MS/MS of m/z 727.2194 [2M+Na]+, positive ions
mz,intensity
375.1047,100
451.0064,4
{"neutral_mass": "352.1147", "formula": "C16H15F3N4O2", "precursor_ion": "C32H30F6N8NaO4+", "instrument": "Bruker timsTOF Pro 2", "collision_energy": "40 eV", "ccs": "253.3"}
